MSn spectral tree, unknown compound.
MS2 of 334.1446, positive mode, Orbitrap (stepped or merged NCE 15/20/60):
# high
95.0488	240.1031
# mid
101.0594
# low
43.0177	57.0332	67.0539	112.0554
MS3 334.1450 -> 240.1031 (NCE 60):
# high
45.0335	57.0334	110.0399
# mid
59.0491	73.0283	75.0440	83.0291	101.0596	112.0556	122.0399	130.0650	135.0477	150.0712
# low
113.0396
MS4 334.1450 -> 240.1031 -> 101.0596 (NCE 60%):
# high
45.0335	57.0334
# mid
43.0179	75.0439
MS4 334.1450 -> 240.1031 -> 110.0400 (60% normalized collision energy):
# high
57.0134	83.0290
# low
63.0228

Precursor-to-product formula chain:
C18H21FNO4+ -(C6H6O)-> C12H15FNO3+ -(C7H6FNO)-> C5H9O2+
C18H21FNO4+ -(C6H6O)-> C12H15FNO3+ -(C6H10O3)-> C6H5FN+
Adduct	[M+H]+
Formula	C18H20FNO4
Smiles	Cc1ccc(CN(C(=O)C2OCCOC2C)c2ccc(F)cc2)o1
